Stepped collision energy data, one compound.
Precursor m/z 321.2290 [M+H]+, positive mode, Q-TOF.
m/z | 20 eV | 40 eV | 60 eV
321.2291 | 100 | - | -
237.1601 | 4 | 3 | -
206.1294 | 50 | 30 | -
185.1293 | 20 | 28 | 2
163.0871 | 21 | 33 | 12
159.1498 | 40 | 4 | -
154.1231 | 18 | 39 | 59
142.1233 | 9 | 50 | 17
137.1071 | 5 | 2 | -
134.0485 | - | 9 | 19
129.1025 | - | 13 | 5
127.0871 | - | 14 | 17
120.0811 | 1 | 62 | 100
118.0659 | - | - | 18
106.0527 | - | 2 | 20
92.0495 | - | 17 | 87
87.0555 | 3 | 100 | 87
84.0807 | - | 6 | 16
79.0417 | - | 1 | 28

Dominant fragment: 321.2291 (C17H29N4O2+) at low energy, 120.0811 (C8H10N+) at high energy.
Fragments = 206.1294 C11H16N3O+, 185.1293 C9H17N2O2+, 163.0871 C9H11N2O+, 159.1498 C8H19N2O+, 154.1231 C9H16NO+, 142.1233 C8H16NO+, 134.0485 C7H6N2O+, 129.1025 C6H13N2O+
Formula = C17H28N4O2
Smiles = CCC(NC(=O)NCCN1CC(C)OC(C)C1)c1ccncc1
